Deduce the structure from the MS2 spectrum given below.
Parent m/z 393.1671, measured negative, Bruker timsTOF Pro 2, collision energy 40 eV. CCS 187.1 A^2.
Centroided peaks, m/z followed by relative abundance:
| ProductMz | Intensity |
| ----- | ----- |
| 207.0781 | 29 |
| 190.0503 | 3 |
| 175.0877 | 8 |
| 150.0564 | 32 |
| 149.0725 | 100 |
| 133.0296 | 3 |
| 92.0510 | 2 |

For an [M+HCOO]- ion, the uncharged species has mass 393.1671 - 44.9982 = 348.1689 Da.
Accurate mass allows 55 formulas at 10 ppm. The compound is C18H24N2O5 (+1.1 ppm, 8 rings plus double bonds).
Given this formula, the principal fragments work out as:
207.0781 C10H11N2O3-, loss of C9H14O4
175.0877 C10H11N2O-, loss of C9H14O6
150.0564 C8H8NO2-, loss of C11H17NO5
149.0725 C8H9N2O-, loss of C11H16O6
Fragment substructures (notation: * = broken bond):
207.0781 *NC(=O)COc1cccc(C(=O)NC)c1
150.0564 *Oc1cccc(C(=O)NC)c1
Taken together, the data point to 3-({[(1R,3R)-3-hydroxy-7-oxaspiro[3.5]nonan-1-yl]carbamoyl}methoxy)-N-methylbenzamide (C18H24N2O5; CNC(=O)c1cccc(OCC(=O)NC2CC(O)C23CCOCC3)c1).
